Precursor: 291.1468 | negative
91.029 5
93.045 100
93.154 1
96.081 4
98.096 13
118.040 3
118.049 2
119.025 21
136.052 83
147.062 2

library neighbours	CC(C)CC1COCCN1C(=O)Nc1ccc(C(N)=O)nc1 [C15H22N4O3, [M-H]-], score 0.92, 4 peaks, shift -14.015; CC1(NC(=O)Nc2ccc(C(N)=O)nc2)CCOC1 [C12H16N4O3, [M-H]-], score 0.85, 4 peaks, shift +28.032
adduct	[M-H]-
neutral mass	292.1535
formula	C14H20N4O3
smiles	CC1CN(C(=O)Nc2ccc(C(N)=O)nc2)C(C)CCO1
instrument	Bruker timsTOF Pro 2
collision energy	60 eV
ccs	172.6
